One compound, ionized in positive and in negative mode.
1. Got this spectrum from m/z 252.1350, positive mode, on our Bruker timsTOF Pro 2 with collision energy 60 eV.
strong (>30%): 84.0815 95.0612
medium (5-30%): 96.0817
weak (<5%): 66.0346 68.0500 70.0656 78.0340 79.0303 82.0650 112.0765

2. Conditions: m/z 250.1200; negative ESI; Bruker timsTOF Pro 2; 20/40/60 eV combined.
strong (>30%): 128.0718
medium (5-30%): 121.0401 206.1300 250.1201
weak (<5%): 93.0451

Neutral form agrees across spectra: 251.1277 from 252.1350 as [M+H]+, 251.1273 from 250.1200 as [M-H]-.
FORMULA: C12H17N3O3
FRAGMENTS: from the [M+H]+ precursor, 96.0817 C6H10N+, 95.0612 C5H7N2+, 84.0815 C5H10N+, 82.0650 C5H8N+, 78.0340 C5H4N+
SMILES: Cc1ccnn1CC(=O)N1CCCC1(C)C(=O)O
